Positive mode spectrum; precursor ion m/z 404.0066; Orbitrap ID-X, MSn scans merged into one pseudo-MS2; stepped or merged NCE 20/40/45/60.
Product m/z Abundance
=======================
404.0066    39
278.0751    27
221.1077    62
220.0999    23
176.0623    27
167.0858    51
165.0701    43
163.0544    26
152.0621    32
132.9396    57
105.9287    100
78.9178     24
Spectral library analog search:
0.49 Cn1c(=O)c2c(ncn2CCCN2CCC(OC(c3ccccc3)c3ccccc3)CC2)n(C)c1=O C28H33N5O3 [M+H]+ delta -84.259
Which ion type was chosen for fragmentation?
[M+H]+
What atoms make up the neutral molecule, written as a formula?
C17H14BrN3O2S
Does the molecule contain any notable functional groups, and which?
carboxylic acid; thioether; benzene ring; aryl bromide
Which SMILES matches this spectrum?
O=C(O)CSc1nnc(Br)n1-c1ccc(C2CC2)c2ccccc12
Name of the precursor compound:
Lesinurad
